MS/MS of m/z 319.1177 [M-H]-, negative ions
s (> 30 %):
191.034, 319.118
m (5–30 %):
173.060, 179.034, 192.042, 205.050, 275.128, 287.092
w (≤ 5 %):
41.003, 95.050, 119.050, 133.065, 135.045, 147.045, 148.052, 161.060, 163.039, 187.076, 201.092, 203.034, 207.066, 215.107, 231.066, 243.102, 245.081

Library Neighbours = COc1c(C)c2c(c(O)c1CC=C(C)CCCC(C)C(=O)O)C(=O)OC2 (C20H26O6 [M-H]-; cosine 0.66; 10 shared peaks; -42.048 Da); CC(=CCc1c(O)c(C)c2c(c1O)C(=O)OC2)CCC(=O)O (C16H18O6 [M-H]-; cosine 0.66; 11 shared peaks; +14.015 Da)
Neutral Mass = 320.1260
Formula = C17H20O6
Precursor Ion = C17H19O6-
Fragments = 287.092 C16H15O5-; 275.128 C16H19O4-; 245.081 C14H13O4-; 205.050 C11H9O4-; 192.042 C10H8O4-; 191.034 C10H7O4-; 179.034 C9H7O4-; 173.060 C11H9O2-
Neutral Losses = CH4O (methanol) to 287.092; CO2 (carbon dioxide) to 275.128
Class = Isocoumarans / Isobenzofuranones
Np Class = Polyketides / Cyclic polyketides
Smiles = COc1c(C)c2c(c(O)c1CC=C(C)CCC(=O)O)C(=O)OC2
Name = mycophenolic acid
Main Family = Trichocomaceae
Instrument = Orbitrap ID-X
Collision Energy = merged NCE 20/30/45/60
